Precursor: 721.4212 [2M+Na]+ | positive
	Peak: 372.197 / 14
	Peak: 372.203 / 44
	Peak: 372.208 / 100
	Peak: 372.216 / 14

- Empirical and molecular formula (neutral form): C19H28FN3O2
- Instrument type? Bruker timsTOF Pro 2
- Collision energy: 40 eV
- CCS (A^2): 274.2
